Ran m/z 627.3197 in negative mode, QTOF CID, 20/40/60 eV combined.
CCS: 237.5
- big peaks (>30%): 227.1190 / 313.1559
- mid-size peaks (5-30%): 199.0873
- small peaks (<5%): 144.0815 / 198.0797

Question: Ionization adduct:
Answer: [2M-H]-
Question: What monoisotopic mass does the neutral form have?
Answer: 314.1630
Question: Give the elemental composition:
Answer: C18H22N2O3
Question: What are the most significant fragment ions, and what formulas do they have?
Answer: 313.1559 C18H21N2O3-; 227.1190 C14H15N2O-; 199.0873 C12H11N2O-; 144.0815 C10H10N-
Question: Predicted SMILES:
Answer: CCn1cc(C(=O)N(CC(C)C(=O)O)C2CC2)c2ccccc21
